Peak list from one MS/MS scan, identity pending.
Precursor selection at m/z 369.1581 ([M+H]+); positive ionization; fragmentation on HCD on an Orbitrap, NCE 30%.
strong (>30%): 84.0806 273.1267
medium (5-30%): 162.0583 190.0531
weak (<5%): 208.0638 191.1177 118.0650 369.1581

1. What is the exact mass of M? 368.1518
2. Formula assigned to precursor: C16H25N4O4S+
3. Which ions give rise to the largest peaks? 273.1267 C12H21N2O3S+, 162.0583 C6H12NO2S+, 84.0806 C5H10N+
4. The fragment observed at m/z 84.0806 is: C5H10N+
5. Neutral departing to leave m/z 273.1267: C4H4N2O
6. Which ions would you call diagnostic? 84.0806 = tetrahydropyridinium (piperidine type)
7. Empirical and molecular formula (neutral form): C16H24N4O4S
8. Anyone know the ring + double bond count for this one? 7
9. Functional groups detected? amide; sulfonamide; piperidine
10. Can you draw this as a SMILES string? CS(=O)(=O)N1CCC(C(=O)N2CCCC(Oc3cnccn3)C2)CC1
